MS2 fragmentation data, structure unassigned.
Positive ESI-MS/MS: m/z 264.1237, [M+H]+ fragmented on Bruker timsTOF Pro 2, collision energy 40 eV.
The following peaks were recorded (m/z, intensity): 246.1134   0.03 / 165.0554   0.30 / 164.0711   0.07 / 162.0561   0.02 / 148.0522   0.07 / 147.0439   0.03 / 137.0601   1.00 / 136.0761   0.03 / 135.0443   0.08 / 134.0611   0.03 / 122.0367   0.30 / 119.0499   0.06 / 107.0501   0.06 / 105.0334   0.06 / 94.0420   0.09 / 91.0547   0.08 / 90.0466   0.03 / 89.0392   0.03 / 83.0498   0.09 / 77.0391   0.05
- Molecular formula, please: C14H17NO4
- Putative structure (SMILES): COc1cc(CNC(=O)C2CC2C)ccc1C(=O)O
